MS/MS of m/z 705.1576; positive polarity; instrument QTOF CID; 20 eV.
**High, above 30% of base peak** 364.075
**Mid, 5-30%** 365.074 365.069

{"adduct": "[2M+Na]+", "formula": "C17H15N3O3S", "precursor_ion": "C34H30N6NaO6S2+"}
